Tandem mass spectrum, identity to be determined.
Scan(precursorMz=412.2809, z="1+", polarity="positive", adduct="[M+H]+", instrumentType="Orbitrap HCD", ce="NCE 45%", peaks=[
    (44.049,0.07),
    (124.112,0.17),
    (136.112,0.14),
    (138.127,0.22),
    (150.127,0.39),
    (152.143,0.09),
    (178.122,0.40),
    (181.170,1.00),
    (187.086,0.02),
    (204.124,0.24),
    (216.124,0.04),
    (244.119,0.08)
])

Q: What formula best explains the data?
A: C22H33N7O
Q: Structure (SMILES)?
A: Cc1cc(C)nc(-n2nc(C)cc2NC(=O)CN2CCCC3(CCN(C)CC3)C2)n1
